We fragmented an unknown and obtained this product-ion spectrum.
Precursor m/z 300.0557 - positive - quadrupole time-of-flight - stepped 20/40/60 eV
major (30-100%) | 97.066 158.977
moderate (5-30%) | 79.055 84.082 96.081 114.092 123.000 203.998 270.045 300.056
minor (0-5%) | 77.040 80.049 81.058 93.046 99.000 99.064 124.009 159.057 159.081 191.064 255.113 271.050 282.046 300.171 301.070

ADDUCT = [M+H-H2O]+
FORMULA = C14H17Cl2NO3
RDBE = 6
SMILES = O=C(Cc1cc(Cl)ccc1Cl)NCC1(O)CCOCC1
NAME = 2-(2,5-dichlorophenyl)-N-[(4-hydroxyoxan-4-yl)methyl]acetamide
